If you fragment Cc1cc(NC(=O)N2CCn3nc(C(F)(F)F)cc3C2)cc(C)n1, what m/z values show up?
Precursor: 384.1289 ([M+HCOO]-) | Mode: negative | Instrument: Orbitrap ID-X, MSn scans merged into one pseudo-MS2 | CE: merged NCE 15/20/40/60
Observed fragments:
strong (>30%): 190.0597 338.1234
medium (5-30%): 65.0144 121.0773 135.0177 148.0255 180.0155
weak (<5%): 41.9983 149.0334
